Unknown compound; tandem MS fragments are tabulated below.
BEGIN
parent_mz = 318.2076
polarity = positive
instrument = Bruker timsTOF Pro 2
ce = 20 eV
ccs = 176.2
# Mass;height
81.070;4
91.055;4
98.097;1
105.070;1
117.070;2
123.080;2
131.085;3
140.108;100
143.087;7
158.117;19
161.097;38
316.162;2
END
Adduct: [M+H]+
Formula: C19H27NO3
Groups: amide; alcohol; benzene ring
Smiles: O=C(CC1(O)CCCCC1)NC1(c2ccccc2)CCOCC1
